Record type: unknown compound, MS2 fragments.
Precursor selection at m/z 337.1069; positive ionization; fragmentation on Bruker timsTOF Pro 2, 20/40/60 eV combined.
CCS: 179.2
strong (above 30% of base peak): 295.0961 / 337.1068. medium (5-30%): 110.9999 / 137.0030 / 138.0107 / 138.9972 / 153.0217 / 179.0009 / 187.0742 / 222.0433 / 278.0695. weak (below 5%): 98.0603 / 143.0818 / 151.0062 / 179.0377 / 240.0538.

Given [M+H]+, one obtains M = 337.1069 - 1.0073 = 336.0996 Da.
92 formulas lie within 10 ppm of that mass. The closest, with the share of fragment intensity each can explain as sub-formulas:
C8H16F4N6O2S +1.4 ppm, 87%
C15H17ClN4O3 +2.1 ppm, 94%
C10H22F2N2O4S2 +2.1 ppm, 85%
C14H17N4O4P +2.6 ppm, 94%
Fragment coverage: C15H17ClN4O3 equals C14H17N4O4P. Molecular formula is C15H17ClN4O3 (+2.1 ppm, RDBE 9).
Fragments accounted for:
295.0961 C13H16ClN4O2+, loss of ketene (C2H2O)
278.0695 C13H13ClN3O2+, loss of C2H5NO
240.0538 C10H11ClN3O2+, loss of C5H7NO
222.0433 C10H9ClN3O+, loss of C5H9NO2
179.0009 C8H4ClN2O+, loss of C7H14N2O2
153.0217 C7H6ClN2+, loss of C8H12N2O3
110.9999 C6H4Cl+, loss of C9H14N4O3
98.0603 C5H8NO+, loss of C10H10ClN3O2
Fragment-to-structure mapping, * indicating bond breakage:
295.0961 *NCC1CN(c2nnc(-c3cccc(Cl)c3)o2)CCO1
278.0695 *CC1CN(c2nnc(-c3cccc(Cl)c3)o2)CCO1
240.0538 *OCCN(*)c1nnc(-c2cccc(Cl)c2)o1
179.0009 *c1nnc(-c2cccc(Cl)c2)o1
It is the C15H17ClN4O3 compound drawn as CC(=O)NCC1CN(c2nnc(-c3cccc(Cl)c3)o2)CCO1.
No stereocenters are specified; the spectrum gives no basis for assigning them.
